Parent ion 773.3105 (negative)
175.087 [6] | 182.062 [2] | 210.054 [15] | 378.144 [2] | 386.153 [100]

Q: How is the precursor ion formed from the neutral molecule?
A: [2M-H]-
Q: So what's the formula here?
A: C23H21N3O3
Q: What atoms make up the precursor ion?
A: C46H41N6O6-
Q: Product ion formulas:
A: 386.153 C23H20N3O3-, 210.054 C13H8NO2-, 175.087 C10H11N2O-
Q: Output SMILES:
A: O=C(CNC(=O)c1ccc2ccccc2c1)Nc1cccc(N2CCCC2=O)c1
Q: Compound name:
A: 2-[(naphthalen-2-yl)formamido]-N-[3-(2-oxopyrrolidin-1-yl)phenyl]acetamide
Q: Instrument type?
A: Bruker timsTOF Pro 2
Q: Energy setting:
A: stepped 20/40/60 eV
Q: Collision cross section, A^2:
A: 272.9
